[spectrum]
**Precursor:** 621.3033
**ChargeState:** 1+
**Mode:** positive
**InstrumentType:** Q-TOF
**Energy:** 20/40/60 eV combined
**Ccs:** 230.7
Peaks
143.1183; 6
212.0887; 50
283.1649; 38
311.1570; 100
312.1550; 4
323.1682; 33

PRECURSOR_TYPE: [2M+H]+. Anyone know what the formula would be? C16H20F2N2O2. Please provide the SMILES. CC(C)C1C(=O)NCCN1C(=O)CCc1cc(F)ccc1F.
